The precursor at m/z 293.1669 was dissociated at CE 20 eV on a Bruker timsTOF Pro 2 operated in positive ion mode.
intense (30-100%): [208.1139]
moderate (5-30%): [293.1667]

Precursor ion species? [M+H]+
Monoisotopic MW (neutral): 292.1587
Formula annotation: C16H21FN2O2
Elemental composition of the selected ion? C16H22FN2O2+
Structure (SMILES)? O=C(NC1CC1)C1CCCN1CCOc1ccccc1F
